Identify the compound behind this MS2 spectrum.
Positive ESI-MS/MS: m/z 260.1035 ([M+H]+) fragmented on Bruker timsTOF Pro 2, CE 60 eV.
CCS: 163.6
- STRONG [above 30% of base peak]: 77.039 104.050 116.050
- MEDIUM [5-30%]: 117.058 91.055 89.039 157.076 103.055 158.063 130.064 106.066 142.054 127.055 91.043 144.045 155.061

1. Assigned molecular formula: C13H13N3O3
2. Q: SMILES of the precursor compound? Cc1nn(-c2ccccc2)cc1C(=O)NCC(=O)O
